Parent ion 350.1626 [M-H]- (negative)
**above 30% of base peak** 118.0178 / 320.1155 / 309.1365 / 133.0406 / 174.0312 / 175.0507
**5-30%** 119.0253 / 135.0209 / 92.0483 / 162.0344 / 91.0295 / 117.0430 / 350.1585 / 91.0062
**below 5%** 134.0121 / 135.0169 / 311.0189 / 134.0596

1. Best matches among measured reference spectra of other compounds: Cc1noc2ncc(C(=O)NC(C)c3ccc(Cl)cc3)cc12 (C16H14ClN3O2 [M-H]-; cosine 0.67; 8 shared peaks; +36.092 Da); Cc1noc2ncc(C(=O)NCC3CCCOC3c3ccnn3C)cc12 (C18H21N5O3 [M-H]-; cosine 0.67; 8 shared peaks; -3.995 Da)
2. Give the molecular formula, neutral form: C19H21N5O2
3. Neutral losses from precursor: C2H3N (acetonitrile) to 309.1365
4. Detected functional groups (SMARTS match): amide, tertiary amine, pyridine, pyrrolidine
5. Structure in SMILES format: Cc1noc2ncc(C(=O)NCC3CCN(C)C3c3cccnc3)cc12
6. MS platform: Bruker timsTOF Pro 2
7. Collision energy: 40 eV
8. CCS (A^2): 192.8
